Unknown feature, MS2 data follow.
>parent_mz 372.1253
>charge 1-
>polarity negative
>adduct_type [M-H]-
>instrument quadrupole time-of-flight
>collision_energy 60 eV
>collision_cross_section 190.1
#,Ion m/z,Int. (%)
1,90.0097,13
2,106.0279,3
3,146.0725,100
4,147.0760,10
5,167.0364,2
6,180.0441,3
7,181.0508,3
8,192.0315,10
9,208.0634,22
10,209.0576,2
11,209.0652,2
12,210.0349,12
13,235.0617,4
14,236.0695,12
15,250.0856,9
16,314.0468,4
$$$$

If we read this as [M-H]-, the neutral should be 372.1253 + 1.0073 = 373.1326 Da.
Accurate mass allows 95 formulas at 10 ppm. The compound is C16H19N7O2S (+1.3 ppm, 11 rings plus double bonds).
Annotated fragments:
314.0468 C12H8N7O2S-, loss of C4H10
146.0725 C8H8N3-, loss of C8H10N4O2S
90.0097 C4N3-, loss of C12H18N4O2S
Substructure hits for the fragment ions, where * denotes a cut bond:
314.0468 *n1cc(C#N)c(NS(=O)(=O)c2cnc3c(c2)c(C)nn3C)n1
146.0725 *c1cnc2c(c1)c(C)nn2C
90.0097 *c1nn(*)cc1C#N
Candidate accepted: n1(C)nc(C)c2cc(S(=O)(=O)Nc3nn(C(C)(C)C)cc3C#N)cnc21, C16H19N7O2S.
